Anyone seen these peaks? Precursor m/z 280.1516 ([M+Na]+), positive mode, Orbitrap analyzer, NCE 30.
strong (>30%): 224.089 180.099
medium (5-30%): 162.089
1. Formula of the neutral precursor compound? C13H23NO4
2. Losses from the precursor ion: C4H8 (butene) to 224.089; C5H8O2 (a Boc group, as isobutene + CO2) to 180.099
3. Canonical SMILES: CC(C)(C)OC(=O)N1CCCC(CCC(=O)O)C1
